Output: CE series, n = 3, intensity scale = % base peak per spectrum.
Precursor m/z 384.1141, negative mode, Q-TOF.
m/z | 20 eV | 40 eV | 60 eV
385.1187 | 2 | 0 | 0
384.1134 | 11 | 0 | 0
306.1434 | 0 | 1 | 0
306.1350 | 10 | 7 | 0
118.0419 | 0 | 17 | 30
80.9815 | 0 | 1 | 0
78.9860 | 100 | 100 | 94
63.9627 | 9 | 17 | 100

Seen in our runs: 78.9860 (CH3O2S-) tops the low-energy scan, 63.9627 (O2S-) tops the high-energy scan.
ADDUCT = [M-H]-
FORMULA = C18H19N5O3S
SMILES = CS(=O)(=O)N1Cc2ccccc2CC1C(=O)NCc1nnc2ccccn12
